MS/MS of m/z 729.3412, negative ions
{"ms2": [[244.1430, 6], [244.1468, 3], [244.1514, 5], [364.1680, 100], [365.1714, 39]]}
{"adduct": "[2M-H]-", "formula": "C21H23N3O3", "fragments": "364.1680 C21H22N3O3-, 244.1468 C14H18N3O-", "smiles": "O=C1Nc2ccccc2CCC1N1CCN(C(=O)c2ccc(O)cc2)CC1", "instrument": "Bruker timsTOF Pro 2", "collision_energy": "stepped 20/40/60 eV", "ccs": "270.4"}
